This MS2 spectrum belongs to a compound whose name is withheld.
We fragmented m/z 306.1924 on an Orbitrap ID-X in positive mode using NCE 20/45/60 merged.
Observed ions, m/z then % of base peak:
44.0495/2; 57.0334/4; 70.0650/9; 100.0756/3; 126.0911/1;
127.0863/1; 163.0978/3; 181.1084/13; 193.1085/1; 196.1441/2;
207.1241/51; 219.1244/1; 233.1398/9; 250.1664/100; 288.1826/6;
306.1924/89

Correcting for [M+H]+, the parent compound comes out at 306.1924 - 1.0073 = 305.1851 Da.
Got 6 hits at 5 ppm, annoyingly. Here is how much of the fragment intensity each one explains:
C15H23N5O2 -0.2 ppm, 100%
C15H31NOS2 +1.4 ppm, 97%
C10H24ClN9 +2.6 ppm, 90%
C12H24FN5O3 -3.9 ppm, 14%
Evidence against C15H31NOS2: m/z 163.0978 is matched only by C8H11N4+ from C15H23N5O2.
Top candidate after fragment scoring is C15H23N5O2 at -0.2 ppm with RDBE 7.
Which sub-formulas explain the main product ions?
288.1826 C15H22N5O+, loss of water (H2O)
250.1664 C12H20N5O+, loss of C3H4O
233.1398 C12H17N4O+, loss of C3H7NO
207.1241 C10H15N4O+, loss of C5H9NO
181.1084 C8H13N4O+, loss of C7H11NO
70.0650 C4H8N+, loss of C11H16N4O2
57.0334 C3H5O+, loss of C12H19N5O
Likely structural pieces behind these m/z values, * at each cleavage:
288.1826 *CCN(CC*)c1cnnc(N2CCN(C(=O)CC)CC2)c1
250.1664 *N1CCN(c2cc(N3CCOCC3)cnn2)CC1
233.1398 *CCN(CC*)c1cc(N2CCOCC2)cnn1
181.1084 *N(*)c1cc(N2CCOCC2)cnn1
The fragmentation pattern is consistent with CCC(=O)N1CCN(c2cc(N3CCOCC3)cnn2)CC1, formula C15H23N5O2.
